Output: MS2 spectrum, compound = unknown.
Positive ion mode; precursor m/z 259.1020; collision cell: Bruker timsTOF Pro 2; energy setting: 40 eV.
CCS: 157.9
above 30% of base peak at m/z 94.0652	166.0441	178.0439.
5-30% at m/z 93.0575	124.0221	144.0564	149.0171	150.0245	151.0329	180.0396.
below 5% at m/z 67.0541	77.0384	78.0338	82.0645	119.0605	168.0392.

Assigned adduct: [M+H]+. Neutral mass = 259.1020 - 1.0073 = 258.0947 Da.
Filtering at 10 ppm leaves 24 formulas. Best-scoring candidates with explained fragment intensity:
C8H17F2N2O3P +0.9 ppm, 70%
C10H15FN4OS -1.3 ppm, 95%
C13H14N4S +3.1 ppm, 97%
C12H16ClFN2O +4.7 ppm, 92%
C11H16FN2O2P +5.4 ppm, 92%
We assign C13H14N4S, which fits the MS/MS peaks best (+3.1 ppm; RDBE = 9).
Which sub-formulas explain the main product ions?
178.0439 C8H8N3S+, loss of C5H7N
166.0441 C7H8N3S+, loss of C6H7N
151.0329 C7H7N2S+, loss of C6H8N2
149.0171 C7H5N2S+, loss of C6H10N2
94.0652 C6H8N+, loss of C7H7N3S
Candidate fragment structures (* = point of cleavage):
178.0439 *CNc1ncnc2sc(C)cc12
166.0441 *Nc1ncnc2sc(C)cc12
151.0329 *c1ncnc2sc(C)cc12
149.0171 *c1ncnc2sc(C)cc12
We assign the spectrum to 6-methyl-N-[2-(1H-pyrrol-2-yl)ethyl]thieno[2,3-d]pyrimidin-4-amine, formula C13H14N4S, SMILES Cc1cc2c(NCCc3ccc[nH]3)ncnc2s1.
